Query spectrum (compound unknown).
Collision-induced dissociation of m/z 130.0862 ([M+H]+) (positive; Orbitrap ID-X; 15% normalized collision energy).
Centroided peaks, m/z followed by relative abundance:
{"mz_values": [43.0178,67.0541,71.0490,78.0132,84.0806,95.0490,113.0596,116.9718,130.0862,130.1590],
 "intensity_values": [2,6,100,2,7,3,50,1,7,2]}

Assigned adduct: [M+H]+. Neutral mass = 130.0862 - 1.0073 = 129.0789 Da.
Formula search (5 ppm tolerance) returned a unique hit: C6H11NO2 [-0.4 ppm; RDBE 2].
Observed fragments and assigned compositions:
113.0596 C6H9O2+, loss of ammonia (H3N)
84.0806 C5H10N+, loss of formic acid (or H2O + CO) (CH2O2)
71.0490 C4H7O+, loss of C2H5NO
67.0541 C5H7+, loss of CH5NO2
Molecule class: Organic acids and derivatives > Carboxylic acids and derivatives > Amino acids, peptides, and analogues
The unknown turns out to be vigabatrin; its formula is C6H11NO2 and its SMILES is C=CC(N)CCC(=O)O.
